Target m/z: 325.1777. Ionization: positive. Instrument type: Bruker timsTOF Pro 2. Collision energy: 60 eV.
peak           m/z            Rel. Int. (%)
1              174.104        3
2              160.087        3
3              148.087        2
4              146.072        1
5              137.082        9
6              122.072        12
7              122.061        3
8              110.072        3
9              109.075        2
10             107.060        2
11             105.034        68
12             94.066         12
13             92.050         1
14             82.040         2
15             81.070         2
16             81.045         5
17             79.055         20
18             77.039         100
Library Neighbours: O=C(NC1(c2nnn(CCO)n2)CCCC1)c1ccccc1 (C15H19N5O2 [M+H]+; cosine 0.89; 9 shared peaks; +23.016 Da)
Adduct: [M+H]+
Formula: C17H20N6O
Fragments: 137.082 C6H9N4+, 122.072 C6H8N3+, 105.034 C7H5O+, 94.066 C6H8N+, 79.055 C6H7+, 77.039 C6H5+
Smiles: N#CCCCn1nnc(C2(NC(=O)c3ccccc3)CCCC2)n1
